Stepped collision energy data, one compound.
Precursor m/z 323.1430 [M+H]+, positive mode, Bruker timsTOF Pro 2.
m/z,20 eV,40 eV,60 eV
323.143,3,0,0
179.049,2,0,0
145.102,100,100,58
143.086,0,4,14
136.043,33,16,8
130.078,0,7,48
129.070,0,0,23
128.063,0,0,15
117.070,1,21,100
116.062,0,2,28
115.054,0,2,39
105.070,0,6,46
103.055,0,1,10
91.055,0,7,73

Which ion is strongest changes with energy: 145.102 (C11H13+) at the low end, 117.070 (C9H9+) at the high end.
{"fragments": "145.102 C11H13+, 143.086 C11H11+, 136.043 C4H10NO2S+, 130.078 C10H10+, 129.070 C10H9+, 128.063 C10H8+, 117.070 C9H9+, 116.062 C9H8+", "formula": "C16H22N2O3S", "smiles": "O=C(NC1CCS(=O)(=O)C1)NC1CCCCc2ccccc21", "name": "3-(1,1-dioxo-1lambda6-thiolan-3-yl)-1-{6,7,8,9-tetrahydro-5H-benzo[7]annulen-5-yl}urea"}
